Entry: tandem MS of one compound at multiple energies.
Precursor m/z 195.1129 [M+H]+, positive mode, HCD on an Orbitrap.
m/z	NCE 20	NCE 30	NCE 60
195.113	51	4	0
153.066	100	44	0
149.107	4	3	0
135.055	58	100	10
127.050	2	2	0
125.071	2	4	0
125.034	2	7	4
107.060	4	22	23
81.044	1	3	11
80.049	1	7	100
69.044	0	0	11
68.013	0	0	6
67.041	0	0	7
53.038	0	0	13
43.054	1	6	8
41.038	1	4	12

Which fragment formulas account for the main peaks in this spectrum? 153.066 C7H9N2O2+; 135.055 C7H7N2O+; 107.060 C6H7N2+; 81.044 C4H5N2+; 69.044 C3H5N2+; 41.038 C3H5+. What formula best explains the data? C10H14N2O2. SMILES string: CC(C)n1ncc(C(=O)O)c1C1CC1.
